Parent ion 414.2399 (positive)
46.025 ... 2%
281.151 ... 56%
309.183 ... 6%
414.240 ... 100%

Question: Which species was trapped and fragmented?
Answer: [M+H]+
Question: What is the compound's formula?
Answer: C24H27N7
Question: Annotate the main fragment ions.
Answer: 309.183 C17H21N6+, 281.151 C15H17N6+
Question: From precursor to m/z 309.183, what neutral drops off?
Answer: C7H7N
Question: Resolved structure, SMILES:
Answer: Cc1ccc(Nc2nc(N3CCN(Cc4ccccc4)CC3)nc3c2cnn3C)cc1
Question: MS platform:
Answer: Orbitrap ID-X
Question: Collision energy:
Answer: 20% (normalized)
